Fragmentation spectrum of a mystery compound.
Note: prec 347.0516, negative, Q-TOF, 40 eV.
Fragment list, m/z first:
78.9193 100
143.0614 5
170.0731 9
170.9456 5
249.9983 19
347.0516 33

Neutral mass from [M-H]-: 347.0516 + 1.0073 = 348.0589 Da.
Elemental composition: C15H17BrN4O, +0.9 ppm, RDBE 9.
Top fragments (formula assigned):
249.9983 C10H9BrN3-, loss of C5H7NO
170.0731 C10H8N3-, loss of C5H8BrNO
78.9193 Br-, loss of C15H16N4O; bromide
Structural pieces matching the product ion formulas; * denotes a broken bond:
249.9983 *Nc1cc(C)nn1-c1cccc(Br)c1
170.0731 *Nc1cc(C)nn1-c1cccc(*)c1
Match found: C15H17BrN4O / Cc1cc(NC(=O)C2CCNC2)n(-c2cccc(Br)c2)n1
